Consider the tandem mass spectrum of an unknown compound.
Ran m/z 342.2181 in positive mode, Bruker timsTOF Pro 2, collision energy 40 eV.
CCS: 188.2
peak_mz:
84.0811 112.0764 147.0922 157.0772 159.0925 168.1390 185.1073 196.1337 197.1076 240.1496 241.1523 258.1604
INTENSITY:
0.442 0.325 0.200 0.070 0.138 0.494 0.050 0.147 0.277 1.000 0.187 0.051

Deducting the [M+H]+ adduct from the precursor gives 342.2181 - 1.0073 = 341.2108 Da.
Exam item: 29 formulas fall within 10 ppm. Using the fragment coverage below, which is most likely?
C11H29FN7O2P +1.1 ppm, 88%
C20H27N3O2 +1.5 ppm, 94%
C10H25F2N9O2 +2.6 ppm, 82%
C13H24FN9O +6.0 ppm, 90%
Chosen: C20H27N3O2. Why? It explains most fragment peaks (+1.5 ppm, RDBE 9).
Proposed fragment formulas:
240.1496 C15H18N3+, loss of C5H10O2
197.1076 C13H13N2+, loss of C7H15NO2
196.1337 C11H18NO2+, loss of C9H10N2
168.1390 C10H18NO+, loss of C10H10N2O
147.0922 C9H11N2+, loss of C11H17NO2
112.0764 C6H10NO+, loss of C14H18N2O
84.0811 C5H10N+, loss of C15H18N2O2; tetrahydropyridinium (piperidine type)
Fragment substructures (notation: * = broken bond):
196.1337 *C(=O)C1CCCN(C(=O)C(C)(C)C)C1
168.1390 *C1CCCN(C(=O)C(C)(C)C)C1
147.0922 *Nc1ccc2ccn(C)c2c1
84.0811 *C1CCCN(*)C1
Annotation: Cn1ccc2ccc(NC(=O)C3CCCN(C(=O)C(C)(C)C)C3)cc21, C20H27N3O2
